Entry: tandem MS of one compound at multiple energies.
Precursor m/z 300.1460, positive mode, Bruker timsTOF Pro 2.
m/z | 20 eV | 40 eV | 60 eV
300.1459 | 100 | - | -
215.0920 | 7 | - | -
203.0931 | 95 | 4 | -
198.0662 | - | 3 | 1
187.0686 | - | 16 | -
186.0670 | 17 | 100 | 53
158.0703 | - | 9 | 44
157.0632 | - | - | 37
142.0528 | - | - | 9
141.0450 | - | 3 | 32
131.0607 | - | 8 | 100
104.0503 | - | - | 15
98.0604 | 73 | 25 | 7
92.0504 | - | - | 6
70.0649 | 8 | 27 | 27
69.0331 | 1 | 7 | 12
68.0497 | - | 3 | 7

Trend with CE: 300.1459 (C15H18N5O2+) dominant early, 131.0607 (C8H7N2+) dominant late.
{"adduct": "[M+H]+", "formula": "C15H17N5O2", "smiles": "NC(=O)c1ccn(-c2ccccc2NC(=O)C2CCNC2)n1", "name": "1-{2-[(3S)-pyrrolidine-3-amido]phenyl}-1H-pyrazole-3-carboxamide"}
